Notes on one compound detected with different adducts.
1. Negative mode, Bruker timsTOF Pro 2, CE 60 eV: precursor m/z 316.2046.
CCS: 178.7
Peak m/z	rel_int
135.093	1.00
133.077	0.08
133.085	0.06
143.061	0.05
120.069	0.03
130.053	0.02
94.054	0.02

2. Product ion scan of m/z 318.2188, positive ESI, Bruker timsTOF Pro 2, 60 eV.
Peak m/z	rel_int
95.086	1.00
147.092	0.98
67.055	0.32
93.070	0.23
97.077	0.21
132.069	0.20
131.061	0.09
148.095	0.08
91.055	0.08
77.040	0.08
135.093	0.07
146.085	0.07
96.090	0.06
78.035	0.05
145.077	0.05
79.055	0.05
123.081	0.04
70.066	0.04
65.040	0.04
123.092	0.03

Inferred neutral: 317.2119 from 316.2046 as [M-H]-, 317.2115 from 318.2188 as [M+H]+
Question: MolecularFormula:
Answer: C18H27N3O2
Question: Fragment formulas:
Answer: from the [M-H]- precursor, 143.061 C9H7N2-; 135.093 C8H11N2-; 133.077 C8H9N2-; 120.069 C7H8N2-
Question: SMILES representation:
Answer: COC1CC(c2nc(C)c(C)[nH]2)N(C(=O)C(C)=C2CCCC2)C1
Question: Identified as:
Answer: 2-cyclopentylidene-1-[(2S,4R)-2-(4,5-dimethyl-1H-imidazol-2-yl)-4-methoxypyrrolidin-1-yl]propan-1-one
